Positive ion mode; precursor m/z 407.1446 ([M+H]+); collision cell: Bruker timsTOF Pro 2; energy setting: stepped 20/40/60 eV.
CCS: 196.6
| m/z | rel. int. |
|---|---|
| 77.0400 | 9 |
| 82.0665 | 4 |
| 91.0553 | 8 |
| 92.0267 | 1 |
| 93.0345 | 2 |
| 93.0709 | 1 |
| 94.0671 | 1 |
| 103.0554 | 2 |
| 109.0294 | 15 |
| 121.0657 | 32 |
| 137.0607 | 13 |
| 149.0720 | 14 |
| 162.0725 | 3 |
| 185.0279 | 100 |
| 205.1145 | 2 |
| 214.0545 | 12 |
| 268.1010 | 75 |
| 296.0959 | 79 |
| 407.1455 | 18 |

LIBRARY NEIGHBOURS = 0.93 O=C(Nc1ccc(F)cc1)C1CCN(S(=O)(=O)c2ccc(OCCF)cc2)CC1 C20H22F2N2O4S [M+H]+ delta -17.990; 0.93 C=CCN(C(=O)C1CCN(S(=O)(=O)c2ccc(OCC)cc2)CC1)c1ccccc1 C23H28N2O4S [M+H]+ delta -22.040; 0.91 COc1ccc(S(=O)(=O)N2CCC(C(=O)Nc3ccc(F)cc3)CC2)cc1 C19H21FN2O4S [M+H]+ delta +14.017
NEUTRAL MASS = 406.1363
FORMULA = C20H23FN2O4S
GROUPS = amide; sulfonamide; benzene ring; piperidine; aryl fluoride
SMILES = CCOc1ccc(S(=O)(=O)N2CCC(C(=O)Nc3ccc(F)cc3)CC2)cc1
